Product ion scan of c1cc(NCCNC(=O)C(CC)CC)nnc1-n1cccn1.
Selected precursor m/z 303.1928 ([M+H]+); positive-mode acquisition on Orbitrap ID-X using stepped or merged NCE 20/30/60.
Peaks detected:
intense:
142.122 [C8H16NO+] 188.093 [C9H10N5+] 205.120 [C9H13N6+] 303.193 [C15H23N6O+]
moderate:
41.038 [C3H5+] 43.054 [C3H7+] 71.085 [C5H11+] 162.077 [C7H8N5+] 285.182 [C15H21N6+]
faint:
44.049 [C2H6N+] 120.055 [C6H6N3+] 161.082
